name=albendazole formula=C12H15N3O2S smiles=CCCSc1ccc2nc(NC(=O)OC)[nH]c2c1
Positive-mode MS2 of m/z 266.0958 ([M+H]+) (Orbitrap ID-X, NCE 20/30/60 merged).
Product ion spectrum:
266.0954:42 234.0694:100 192.0225:21 191.0147:63 164.0277:3 163.0198:6 159.0426:32
